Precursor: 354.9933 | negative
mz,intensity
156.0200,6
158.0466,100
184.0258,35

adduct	[M-H]-
neutral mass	356.0021
formula	C14H9BrN6O
class	N-phenylureas
smiles	N#Cc1ccc(NC(=O)Nc2ccccc2Br)c2n[nH]nc12
instrument	Orbitrap ID-X
collision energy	NCE 20%
